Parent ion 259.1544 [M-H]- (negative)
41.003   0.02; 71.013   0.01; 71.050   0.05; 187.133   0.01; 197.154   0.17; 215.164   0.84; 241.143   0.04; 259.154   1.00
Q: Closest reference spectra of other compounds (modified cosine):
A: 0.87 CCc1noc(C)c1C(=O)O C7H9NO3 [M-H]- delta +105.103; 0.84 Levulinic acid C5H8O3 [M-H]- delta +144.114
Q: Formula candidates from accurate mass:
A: C7H17FN10 (-1.9 ppm), C14H25FOS (+2.5 ppm), C13H24O5 (-2.7 ppm), C9H20F4N4 (-2.8 ppm)
Q: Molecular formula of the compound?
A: C13H24O5
Q: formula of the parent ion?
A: C13H23O5-
Q: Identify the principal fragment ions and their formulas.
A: 215.164 C12H23O3-, 197.154 C12H21O2-, 71.050 C4H7O-
Q: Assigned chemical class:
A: Medium-chain hydroxy acids and derivatives
Q: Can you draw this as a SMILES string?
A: CC(O)CCCCCCC(CCC(=O)O)C(=O)O
Q: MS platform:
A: Orbitrap ID-X
Q: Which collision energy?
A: merged NCE 20/30/60
